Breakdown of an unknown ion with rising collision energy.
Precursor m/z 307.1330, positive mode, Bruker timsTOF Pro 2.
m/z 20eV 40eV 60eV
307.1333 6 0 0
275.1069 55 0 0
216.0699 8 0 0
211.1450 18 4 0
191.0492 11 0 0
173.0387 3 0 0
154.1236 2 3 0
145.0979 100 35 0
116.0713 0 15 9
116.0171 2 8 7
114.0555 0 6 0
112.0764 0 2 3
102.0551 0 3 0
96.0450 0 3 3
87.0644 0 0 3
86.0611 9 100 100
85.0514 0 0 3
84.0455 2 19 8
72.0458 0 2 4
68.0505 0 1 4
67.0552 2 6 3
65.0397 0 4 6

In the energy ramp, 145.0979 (C6H13N2O2+) starts as the base peak and 86.0611 (C4H8NO+) ends as it.
Q: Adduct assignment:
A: [M+H]+
Q: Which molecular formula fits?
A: C12H22N2O5S
Q: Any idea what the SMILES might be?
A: C1(C)CC1(COC)S(=O)(=O)N1CCOC(C(=O)NC)C1
